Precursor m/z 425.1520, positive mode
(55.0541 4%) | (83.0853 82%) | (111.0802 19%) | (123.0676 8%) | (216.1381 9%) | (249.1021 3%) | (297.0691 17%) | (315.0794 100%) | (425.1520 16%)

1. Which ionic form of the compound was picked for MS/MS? [M+H]+
2. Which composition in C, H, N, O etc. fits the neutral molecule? C23H24N2O4S
3. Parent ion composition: C23H25N2O4S+
4. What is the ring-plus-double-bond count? 13
5. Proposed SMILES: COc1ccc(N(C(=O)C2CCCCC2)S(=O)(=O)c2cccc3cccnc23)cc1
6. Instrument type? Orbitrap ID-X
7. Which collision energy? 20% (normalized)
